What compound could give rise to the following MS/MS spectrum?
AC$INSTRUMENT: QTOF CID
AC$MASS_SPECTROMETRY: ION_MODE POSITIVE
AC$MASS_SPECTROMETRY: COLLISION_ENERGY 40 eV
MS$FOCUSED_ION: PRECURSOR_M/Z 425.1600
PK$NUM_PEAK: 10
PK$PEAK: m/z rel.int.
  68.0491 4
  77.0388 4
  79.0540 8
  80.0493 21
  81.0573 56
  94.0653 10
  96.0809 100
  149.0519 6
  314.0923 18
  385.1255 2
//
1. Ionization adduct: [M+H]+
2. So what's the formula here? C20H20F4N4O2
3. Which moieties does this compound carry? amide; tertiary amine; benzene ring; pyrrolidine; trifluoromethyl; aryl fluoride; alkyne
4. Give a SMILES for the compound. C#CCCN(C)CC(=O)N1CCC(c2nc(-c3cccc(F)c3)no2)(C(F)(F)F)C1
